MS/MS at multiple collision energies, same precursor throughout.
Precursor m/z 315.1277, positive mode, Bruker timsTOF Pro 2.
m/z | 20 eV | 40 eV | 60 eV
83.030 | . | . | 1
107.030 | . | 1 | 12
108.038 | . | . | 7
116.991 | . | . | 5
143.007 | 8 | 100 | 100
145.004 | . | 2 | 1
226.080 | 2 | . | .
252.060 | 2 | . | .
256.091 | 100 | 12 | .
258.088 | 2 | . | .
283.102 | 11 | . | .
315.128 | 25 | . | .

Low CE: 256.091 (C13H16ClFNO+) most intense. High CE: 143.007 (C7H5ClF+) most intense.
1. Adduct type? [M+H]+
2. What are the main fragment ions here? 283.102 C14H17ClFN2O+, 256.091 C13H16ClFNO+, 143.007 C7H5ClF+, 107.030 C7H4F+
3. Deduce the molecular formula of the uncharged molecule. C15H20ClFN2O2
4. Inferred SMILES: Fc1ccc(CN2CCCC2(COC)C(=O)NC)cc1Cl
